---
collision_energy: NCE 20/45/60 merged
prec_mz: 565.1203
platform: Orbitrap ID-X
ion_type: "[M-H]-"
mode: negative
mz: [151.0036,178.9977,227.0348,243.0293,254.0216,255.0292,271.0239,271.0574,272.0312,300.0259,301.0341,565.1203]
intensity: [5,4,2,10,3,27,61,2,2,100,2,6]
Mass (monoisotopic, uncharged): 566.1272. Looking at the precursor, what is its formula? C25H25O15-. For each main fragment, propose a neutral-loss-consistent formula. 300.0259 C15H8O7-; 271.0239 C14H7O6-; 255.0292 C14H7O5-. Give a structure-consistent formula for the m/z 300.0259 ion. C15H8O7-. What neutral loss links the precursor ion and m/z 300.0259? C10H17O8. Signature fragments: 151.0036 = flavonoid A-ring RDA ion (1,3A-). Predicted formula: C25H26O15. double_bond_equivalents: 13. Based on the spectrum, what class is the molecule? Phenylpropanoids and polyketides > Flavonoids > Flavonoid glycosides. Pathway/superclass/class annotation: Shikimates and Phenylpropanoids / Flavonoids / Flavonols. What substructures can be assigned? phenol, alcohol, glycoside, benzene ring. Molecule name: Quercetin 3-xylosyl-(1->2)-alpha-L-arabinofuranoside. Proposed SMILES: O=c1c(OC2OC(CO)C(O)C2OC2OCC(O)C(O)C2O)c(-c2ccc(O)c(O)c2)oc2cc(O)cc(O)c12.
